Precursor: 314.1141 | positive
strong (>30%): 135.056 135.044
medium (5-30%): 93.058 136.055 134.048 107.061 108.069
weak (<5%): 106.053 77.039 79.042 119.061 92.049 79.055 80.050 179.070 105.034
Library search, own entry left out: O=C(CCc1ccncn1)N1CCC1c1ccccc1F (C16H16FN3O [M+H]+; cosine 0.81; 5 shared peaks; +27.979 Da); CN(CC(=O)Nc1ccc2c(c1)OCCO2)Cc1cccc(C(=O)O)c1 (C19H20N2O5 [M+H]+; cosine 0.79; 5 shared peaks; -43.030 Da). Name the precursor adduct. [M+H]+. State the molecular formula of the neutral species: C16H15N3O4. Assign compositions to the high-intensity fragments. 135.056 C7H7N2O+; 135.044 C8H7O2+; 134.048 C7H6N2O+; 108.069 C6H8N2+; 107.061 C6H7N2+; 106.053 C6H6N2+; 93.058 C6H7N+; 77.039 C6H5+. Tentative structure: O=C(NCc1ccncc1)C(=O)NCc1ccc2c(c1)OCO2. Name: N-[(1,3-dioxaindan-5-yl)methyl]-N'-[(pyridin-4-yl)methyl]ethanediamide. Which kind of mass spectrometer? Bruker timsTOF Pro 2. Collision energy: 40 eV. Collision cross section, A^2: 187.3.
